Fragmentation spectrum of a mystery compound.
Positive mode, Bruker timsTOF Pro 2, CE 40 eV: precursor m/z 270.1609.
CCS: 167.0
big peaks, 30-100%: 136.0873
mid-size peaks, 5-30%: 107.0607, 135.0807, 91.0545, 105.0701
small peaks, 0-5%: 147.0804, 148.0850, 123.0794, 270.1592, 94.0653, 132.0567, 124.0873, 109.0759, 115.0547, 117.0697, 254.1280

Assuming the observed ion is [M+H]+, M is 270.1609 - 1.0073 = 269.1536 Da.
Candidates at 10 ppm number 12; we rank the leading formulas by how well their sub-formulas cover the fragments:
C13H20FN3O2 -1.2 ppm, 100%
C16H19N3O +3.0 ppm, 100%
C13H23N3OS -9.5 ppm, 97%
Result: C16H19N3O (+3.0 ppm, RDBE 9). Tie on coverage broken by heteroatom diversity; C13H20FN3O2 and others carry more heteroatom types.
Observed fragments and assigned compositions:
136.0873 C7H10N3+, loss of C9H10O
135.0807 C9H11O+, loss of C7H9N3
107.0607 C6H7N2+, loss of C10H13NO
105.0701 C8H9+, loss of C8H11N3O
91.0545 C7H7+, loss of C9H13N3O; benzyl/tropylium
All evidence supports C16H19N3O with the connectivity COc1ccc2c(c1)CN(c1nc(C)cc(C)n1)CC2.
